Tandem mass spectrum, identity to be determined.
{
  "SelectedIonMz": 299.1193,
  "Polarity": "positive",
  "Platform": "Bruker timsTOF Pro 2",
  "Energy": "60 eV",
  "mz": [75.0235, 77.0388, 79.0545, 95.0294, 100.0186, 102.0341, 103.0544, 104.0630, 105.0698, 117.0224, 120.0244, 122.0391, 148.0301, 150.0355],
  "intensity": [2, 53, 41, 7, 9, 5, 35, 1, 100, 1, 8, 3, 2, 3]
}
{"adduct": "[M+H]+", "precursor_ion": "C17H16FN2O2+", "formula": "C17H15FN2O2", "rdbe": "11", "groups": "amide, nitrile, benzene ring, aryl fluoride", "smiles": "Cc1ccccc1CNC(=O)COc1ccc(C#N)cc1F"}
